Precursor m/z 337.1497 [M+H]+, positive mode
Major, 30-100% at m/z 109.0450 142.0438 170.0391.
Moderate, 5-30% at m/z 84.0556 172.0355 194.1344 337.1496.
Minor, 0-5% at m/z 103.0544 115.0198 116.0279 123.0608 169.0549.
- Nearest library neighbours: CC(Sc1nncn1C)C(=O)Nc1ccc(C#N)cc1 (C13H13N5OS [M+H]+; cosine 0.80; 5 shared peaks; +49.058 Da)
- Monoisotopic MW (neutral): 336.1420
- Formulas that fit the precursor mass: C12H24ClF3N2O3 (-1.0 ppm), C16H21FN4OS (+1.2 ppm), C11H16N10O3 (+5.2 ppm), C17H22FN2O2P (+6.3 ppm), C20H23ClF2 (-9.6 ppm); 52 CHNOPSFCl formulas within 10 ppm
- State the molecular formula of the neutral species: C16H21FN4OS
- Neutral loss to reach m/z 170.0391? C10H14FN
- Enter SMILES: CC(Sc1nncn1C)C(=O)NCC(C)(C)c1ccccc1F
- Instrument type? Bruker timsTOF Pro 2
- Which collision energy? 20/40/60 eV combined
- CCS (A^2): 178.5
